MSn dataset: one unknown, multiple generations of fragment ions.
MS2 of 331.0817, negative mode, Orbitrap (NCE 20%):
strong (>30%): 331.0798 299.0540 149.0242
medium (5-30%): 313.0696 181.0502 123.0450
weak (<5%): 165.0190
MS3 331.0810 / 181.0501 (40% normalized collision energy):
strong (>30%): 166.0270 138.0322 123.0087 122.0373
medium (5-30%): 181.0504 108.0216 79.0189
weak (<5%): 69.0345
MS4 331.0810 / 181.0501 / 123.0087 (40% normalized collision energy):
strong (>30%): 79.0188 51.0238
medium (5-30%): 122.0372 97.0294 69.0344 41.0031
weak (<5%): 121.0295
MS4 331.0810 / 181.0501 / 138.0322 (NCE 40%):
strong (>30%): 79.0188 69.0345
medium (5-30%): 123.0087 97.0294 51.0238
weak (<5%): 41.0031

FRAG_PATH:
C17H15O7-, minus C8H6O3 gives C9H9O4-, minus C3H6O gives C6H3O3-
C17H15O7-, minus C8H6O3 gives C9H9O4-, minus C2H3O gives C7H6O3-
Adduct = [M-H]-
Formula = C17H16O7
Np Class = Polyketides / Aromatic polyketides
Smiles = c1(O)cc(C)cc(O)c1C(=O)c1c(O)cc(OC)cc1C(=O)OC
Name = Isosulochrin
